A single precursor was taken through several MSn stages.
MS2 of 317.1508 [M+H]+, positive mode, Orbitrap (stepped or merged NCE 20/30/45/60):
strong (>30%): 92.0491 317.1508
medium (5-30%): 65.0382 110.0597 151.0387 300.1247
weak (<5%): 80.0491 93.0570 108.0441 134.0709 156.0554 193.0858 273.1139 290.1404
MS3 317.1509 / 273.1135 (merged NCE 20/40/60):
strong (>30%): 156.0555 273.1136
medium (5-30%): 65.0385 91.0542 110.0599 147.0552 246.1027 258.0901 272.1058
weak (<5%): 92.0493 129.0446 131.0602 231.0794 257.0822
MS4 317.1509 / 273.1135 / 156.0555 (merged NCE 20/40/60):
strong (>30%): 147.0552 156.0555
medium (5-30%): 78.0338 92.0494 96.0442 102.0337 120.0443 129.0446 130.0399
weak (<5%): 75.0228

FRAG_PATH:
C18H17N6+, minus CH4N2 gives C17H13N4+
- Anyone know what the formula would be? C18H16N6
- Output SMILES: n1cccc(CNc2ncnc3c2cnn3-c2cccc(C)c2)c1
